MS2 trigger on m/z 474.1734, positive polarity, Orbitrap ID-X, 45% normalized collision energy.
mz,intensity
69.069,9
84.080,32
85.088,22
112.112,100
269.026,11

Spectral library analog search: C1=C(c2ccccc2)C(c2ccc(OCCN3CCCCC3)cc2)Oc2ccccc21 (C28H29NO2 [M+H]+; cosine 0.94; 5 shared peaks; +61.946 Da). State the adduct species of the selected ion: [M+H]+. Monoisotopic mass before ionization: 473.1661. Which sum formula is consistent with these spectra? C28H27NO4S. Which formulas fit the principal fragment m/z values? 269.026 C15H9O3S+, 112.112 C7H14N+, 85.088 C5H11N+, 84.080 C5H10N+, 69.069 C5H9+. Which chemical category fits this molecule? Organic oxygen compounds > Organooxygen compounds > Carbonyl compounds. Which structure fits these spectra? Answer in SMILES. C1CCCCN1CCOc1ccc(C(=O)c2c(-c3ccc(O)cc3)sc3cc(O)ccc23)cc1. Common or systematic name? raloxifene.
